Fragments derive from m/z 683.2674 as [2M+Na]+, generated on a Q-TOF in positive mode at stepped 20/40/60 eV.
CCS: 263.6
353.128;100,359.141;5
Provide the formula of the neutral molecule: C18H19FN2O3
